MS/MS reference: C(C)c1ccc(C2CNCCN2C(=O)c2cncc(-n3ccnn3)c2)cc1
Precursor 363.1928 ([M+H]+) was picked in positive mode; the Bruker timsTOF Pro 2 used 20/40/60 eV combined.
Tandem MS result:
[188.082|1.00 "C10H10N3O+",117.045|0.40 "C7H5N2+",145.040|0.35 "C8H5N2O+",148.063|0.25,148.113|0.16 "C10H14N+",363.194|0.15 "C20H23N6O+",90.034|0.10 "C6H4N+",118.053|0.07 "C7H6N2+",216.089|0.07 "C10H10N5O+",335.188|0.05,76.019|0.05 "C5H2N+",147.055|0.04 "C8H7N2O+",119.073|0.03 "C8H9N+",318.161|0.03,121.053|0.03,174.128|0.02 "C12H16N+"]
Ion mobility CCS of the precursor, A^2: 199.7
